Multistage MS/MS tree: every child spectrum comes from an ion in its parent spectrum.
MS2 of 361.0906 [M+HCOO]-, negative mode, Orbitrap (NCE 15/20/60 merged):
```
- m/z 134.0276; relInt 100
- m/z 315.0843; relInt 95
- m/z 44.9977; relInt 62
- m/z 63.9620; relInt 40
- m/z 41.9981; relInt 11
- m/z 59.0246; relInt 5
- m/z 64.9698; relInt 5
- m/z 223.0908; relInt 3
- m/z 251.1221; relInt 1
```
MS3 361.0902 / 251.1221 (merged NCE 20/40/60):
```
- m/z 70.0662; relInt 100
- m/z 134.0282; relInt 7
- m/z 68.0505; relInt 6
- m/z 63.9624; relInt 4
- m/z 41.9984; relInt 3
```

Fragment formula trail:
C14H21N2O5S2-, minus CH2O4S gives C13H19N2OS-
Predicted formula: C13H20N2O3S2
Structure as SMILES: CC(Cc1ccc(C)s1)NC(=O)N1CCS(=O)(=O)CC1
